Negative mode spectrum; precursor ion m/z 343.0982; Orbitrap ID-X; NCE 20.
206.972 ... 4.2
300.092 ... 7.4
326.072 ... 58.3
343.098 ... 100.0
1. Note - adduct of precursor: [M-H]-
2. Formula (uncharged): C15H16N6O2S
3. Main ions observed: 326.072 C15H12N5O2S-, 300.092 C14H14N5OS-
4. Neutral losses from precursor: H3N (ammonia) to 326.072, CHNO (isocyanic acid) to 300.092
5. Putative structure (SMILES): CCn1nc(C)cc1C(=O)Nc1nc(-c2c[nH]c(C(N)=O)c2)cs1
